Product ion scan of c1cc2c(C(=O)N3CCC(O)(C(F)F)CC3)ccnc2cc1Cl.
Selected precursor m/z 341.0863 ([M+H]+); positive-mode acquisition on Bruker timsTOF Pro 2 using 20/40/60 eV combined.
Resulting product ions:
128.050 / 0.10
129.057 / 0.08
132.062 / 0.03
150.073 / 0.02
162.011 / 0.02
163.019 / 0.09
164.027 / 0.83
192.021 / 0.02
295.081 / 0.04
313.092 / 0.03
341.087 / 1.00
